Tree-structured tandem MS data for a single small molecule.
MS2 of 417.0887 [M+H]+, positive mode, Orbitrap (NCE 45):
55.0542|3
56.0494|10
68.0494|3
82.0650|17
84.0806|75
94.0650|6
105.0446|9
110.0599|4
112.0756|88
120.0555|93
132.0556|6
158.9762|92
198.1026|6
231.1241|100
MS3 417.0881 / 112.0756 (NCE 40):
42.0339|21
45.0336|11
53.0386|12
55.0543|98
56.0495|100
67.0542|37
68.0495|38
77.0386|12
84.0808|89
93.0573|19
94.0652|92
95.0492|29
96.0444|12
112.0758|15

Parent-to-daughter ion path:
C20H19Cl2N4O2+, minus C14H9Cl2N3O gives C6H10NO+
- Which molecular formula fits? C20H18Cl2N4O2
- Deduced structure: O=C(Cc1ccc(Cl)c(Cl)c1)N1CCC(c2nc(-c3ccccn3)no2)CC1
